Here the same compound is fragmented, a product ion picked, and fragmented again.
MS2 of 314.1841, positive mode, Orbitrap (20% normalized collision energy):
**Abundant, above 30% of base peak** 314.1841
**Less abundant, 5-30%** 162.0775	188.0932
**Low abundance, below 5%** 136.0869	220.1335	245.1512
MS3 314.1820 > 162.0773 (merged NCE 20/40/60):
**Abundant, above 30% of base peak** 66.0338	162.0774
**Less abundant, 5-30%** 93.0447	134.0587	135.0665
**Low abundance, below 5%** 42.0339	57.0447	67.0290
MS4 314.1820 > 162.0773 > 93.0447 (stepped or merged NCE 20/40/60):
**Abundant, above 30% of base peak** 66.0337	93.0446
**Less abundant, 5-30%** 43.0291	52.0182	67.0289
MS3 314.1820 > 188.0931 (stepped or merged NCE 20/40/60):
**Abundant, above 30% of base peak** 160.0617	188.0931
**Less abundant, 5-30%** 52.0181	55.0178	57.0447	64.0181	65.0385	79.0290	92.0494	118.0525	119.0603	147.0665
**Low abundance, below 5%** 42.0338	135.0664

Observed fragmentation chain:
C14H20N9+ -(C7H12N4)-> C7H8N5+
C14H20N9+ -(C5H10N4)-> C9H10N5+
adduct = [M+H]+
formula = C14H19N9
smiles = C(CN(C)C1CN(c2ccc3nnc(C)n3n2)C1)n1ccnn1
